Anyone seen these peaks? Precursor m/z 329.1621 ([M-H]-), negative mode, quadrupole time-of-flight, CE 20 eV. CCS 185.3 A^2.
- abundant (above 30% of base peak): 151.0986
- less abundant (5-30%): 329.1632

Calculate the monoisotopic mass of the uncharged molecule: 330.1692. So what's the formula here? C17H22N4O3. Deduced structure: COc1ccc(CC(=O)N2CCCCC2c2nc[nH]n2)cc1OC. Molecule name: 2-(3,4-dimethoxyphenyl)-1-[2-(1H-1,2,4-triazol-3-yl)piperidin-1-yl]ethan-1-one.
